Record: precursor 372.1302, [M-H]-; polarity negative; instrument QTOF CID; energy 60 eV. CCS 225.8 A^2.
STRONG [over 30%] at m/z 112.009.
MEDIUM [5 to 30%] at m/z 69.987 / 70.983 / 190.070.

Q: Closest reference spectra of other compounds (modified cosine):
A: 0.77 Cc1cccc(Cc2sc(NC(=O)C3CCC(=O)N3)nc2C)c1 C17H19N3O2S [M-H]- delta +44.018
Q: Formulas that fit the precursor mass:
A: C18H20FN5OS (+0.6 ppm), C13H20F5N5S (+4.1 ppm), C14H28FNO5S2 (-4.9 ppm), C11H25FN5O4PS (+6.9 ppm), C12H20ClF4N7 (-8.1 ppm); 85 CHNOPSFCl formulas within 10 ppm
Q: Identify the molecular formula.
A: C18H20FN5OS
Q: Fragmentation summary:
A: 112.009 C4H4N2S-
Q: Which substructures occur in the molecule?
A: urea; benzene ring; pyrazole; thiazole
Q: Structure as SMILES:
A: c1(C)nc(NC(=O)Nc2cnn(CCF)c2)sc1Cc1cccc(C)c1
